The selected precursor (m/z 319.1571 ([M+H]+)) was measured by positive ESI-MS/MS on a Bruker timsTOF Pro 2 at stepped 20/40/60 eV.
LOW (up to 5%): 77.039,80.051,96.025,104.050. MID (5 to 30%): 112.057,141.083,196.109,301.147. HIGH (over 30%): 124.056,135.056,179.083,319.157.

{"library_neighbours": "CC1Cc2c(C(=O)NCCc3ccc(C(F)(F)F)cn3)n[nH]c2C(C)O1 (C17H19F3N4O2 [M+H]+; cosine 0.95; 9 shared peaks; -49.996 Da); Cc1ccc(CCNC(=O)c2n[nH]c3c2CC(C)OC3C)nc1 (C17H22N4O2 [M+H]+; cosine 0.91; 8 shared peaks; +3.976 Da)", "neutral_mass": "318.1492", "formula": "C16H19FN4O2", "fragments": "301.147 C16H18FN4O+, 196.109 C9H14N3O2+, 179.083 C9H11N2O2+, 141.083 C7H10FN2+, 124.056 C7H7FN+", "groups": "amide, pyridine, pyrazole, aryl fluoride", "name": "rac-(5R,7S)-N-[2-(3-fluoropyridin-2-yl)ethyl]-5,7-dimethyl-1H,4H,5H,7H-pyrano[3,4-c]pyrazole-3-carboxamide", "smiles": "CC1Cc2c(C(=O)NCCc3ncccc3F)n[nH]c2C(C)O1"}
